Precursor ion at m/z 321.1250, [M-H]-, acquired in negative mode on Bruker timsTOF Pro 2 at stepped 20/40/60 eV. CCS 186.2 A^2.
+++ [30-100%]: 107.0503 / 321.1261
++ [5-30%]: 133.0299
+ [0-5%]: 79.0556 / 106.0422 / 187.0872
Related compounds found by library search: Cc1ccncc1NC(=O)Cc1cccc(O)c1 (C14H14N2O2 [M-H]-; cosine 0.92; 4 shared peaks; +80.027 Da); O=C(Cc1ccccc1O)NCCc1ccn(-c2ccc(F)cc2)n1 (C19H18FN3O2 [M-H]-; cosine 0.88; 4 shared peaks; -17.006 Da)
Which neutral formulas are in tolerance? C19H18N2O3 (+1.7 ppm), C10H21F3N2O6 (-9.0 ppm), C17H17F3N2O (+9.2 ppm), C15H14N8O (+10.0 ppm); 48 CHNOPSFCl formulas within 10 ppm
Which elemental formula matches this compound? C19H18N2O3
Major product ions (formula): 133.0299 C8H5O2-, 107.0503 C7H7O-
m/z 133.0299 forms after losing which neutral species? C11H12N2O
Key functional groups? amide; phenol; benzene ring
Annotated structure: Cc1coc(-c2ccc(C)c(NC(=O)Cc3cccc(O)c3)c2)n1
